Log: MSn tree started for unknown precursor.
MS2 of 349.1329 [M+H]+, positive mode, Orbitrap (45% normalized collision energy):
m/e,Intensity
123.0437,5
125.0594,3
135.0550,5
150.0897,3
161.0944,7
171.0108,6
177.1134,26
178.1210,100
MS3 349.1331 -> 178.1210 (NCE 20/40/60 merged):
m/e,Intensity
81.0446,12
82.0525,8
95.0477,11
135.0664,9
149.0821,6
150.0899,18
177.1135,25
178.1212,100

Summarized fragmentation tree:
C16H21N4O3S+ -(C7H7O3S)-> C9H14N4+
FORMULA: C16H20N4O3S
SMILES: COc1ccc(S(=O)(=O)NCc2ccnc(N3CCCC3)n2)cc1
